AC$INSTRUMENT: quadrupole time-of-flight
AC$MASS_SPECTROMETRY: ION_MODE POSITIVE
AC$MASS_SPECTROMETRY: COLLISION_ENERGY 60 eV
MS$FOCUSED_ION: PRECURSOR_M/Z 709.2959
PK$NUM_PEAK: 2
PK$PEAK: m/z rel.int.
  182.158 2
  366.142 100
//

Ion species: [2M+Na]+. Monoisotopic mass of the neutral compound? 343.1532. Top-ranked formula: C18H21N3O4.
